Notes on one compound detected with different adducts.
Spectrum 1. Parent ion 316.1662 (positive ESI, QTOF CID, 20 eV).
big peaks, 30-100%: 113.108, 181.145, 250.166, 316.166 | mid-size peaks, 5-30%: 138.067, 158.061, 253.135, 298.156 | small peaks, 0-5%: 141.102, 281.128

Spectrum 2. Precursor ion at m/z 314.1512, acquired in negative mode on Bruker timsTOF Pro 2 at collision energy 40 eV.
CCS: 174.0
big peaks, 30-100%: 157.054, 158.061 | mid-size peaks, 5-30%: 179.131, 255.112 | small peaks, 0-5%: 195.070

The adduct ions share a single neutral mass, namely 315.1589 from 316.1662 as [M+H]+, 315.1585 from 314.1512 as [M-H]-.
formula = C17H21N3O3
fragments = from the [M-H]- precursor, 255.112 C15H15N2O2-; 195.070 C13H9NO-; 158.061 C10H8NO-; 157.054 C10H7NO-
smiles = NC(=O)CC1(O)CCCN(Cc2cc3ccccc3[nH]c2=O)C1
